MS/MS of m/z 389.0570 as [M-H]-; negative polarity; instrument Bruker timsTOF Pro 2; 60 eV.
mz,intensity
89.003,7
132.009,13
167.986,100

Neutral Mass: 390.0650
Formula: C18H16Cl2N4O2
Smiles: COc1ccc(NC(=O)c2nc(-n3nc(C)cc3C)ccc2Cl)cc1Cl
